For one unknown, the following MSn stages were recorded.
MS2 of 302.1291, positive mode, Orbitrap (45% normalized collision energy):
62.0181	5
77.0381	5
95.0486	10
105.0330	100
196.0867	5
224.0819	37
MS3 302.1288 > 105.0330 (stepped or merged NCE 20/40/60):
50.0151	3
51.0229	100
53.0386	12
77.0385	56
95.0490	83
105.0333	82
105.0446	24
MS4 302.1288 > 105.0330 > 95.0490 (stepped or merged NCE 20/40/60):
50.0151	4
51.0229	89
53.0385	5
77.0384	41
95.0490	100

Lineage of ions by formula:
C19H16N3O+ -(C12H11N3)-> C7H5O+
How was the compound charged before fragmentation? [M+H]+
Molecular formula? C19H15N3O
Name: 4-amino-5-benzoyl-2-methyl-1-phenyl-1H-pyrrole-3-carbonitrile
Canonical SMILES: c1(C#N)c(N)c(C(=O)c2ccccc2)n(-c2ccccc2)c1C
